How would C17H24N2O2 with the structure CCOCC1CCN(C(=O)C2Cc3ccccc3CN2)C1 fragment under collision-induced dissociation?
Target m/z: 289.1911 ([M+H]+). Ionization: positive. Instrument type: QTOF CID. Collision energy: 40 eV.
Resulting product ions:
high: 130.0660 [C9H8N+],132.0813 [C9H10N+]. mid: 84.0820 [C5H10N+],117.0581 [C8H7N+],130.1231 [C7H16NO+]. low: 105.0707 [C8H9+],115.0552 [C9H7+].
